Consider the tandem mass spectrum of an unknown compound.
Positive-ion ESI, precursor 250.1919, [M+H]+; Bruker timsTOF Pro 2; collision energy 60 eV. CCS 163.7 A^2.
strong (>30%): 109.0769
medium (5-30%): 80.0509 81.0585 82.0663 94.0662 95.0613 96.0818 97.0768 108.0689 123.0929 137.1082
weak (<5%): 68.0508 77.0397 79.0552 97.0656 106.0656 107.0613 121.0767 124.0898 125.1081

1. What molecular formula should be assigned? C14H23N3O
2. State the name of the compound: (1S)-N-[(1-ethyl-3,5-dimethyl-1H-pyrazol-4-yl)methyl]-2,2-dimethylcyclopropane-1-carboxamide
3. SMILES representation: CCn1nc(C)c(CNC(=O)C2CC2(C)C)c1C
